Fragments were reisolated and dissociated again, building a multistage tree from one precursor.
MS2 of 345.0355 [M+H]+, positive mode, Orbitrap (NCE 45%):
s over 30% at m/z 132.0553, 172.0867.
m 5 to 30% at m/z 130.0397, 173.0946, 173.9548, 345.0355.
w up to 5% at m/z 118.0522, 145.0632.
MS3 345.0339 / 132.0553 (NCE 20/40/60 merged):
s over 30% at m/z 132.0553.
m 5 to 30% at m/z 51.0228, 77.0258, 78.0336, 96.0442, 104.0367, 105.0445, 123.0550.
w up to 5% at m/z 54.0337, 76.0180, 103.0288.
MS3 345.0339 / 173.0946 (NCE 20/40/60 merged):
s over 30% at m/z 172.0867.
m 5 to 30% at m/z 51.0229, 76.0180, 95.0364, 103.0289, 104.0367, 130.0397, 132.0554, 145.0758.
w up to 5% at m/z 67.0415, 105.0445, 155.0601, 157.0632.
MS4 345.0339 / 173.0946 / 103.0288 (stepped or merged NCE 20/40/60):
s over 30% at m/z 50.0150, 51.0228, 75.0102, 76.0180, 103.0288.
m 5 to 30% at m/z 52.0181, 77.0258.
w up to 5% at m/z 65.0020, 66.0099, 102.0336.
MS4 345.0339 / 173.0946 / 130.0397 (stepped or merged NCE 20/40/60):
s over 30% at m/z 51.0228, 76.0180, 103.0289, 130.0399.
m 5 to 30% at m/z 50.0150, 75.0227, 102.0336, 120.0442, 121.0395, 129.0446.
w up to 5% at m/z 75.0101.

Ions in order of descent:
C15H14BrN4O+, minus C8H8BrNO gives C7H6N3+
C15H14BrN4O+, minus C5H3BrNO gives C10H11N3+, minus C4H8N gives C6H3N2+
C15H14BrN4O+, minus C5H3BrNO gives C10H11N3+, minus C3H7 gives C7H4N3+
1. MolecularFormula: C15H13BrN4O
2. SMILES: N#Cc1cc(N2CCC(Oc3ccncc3Br)C2)ccn1
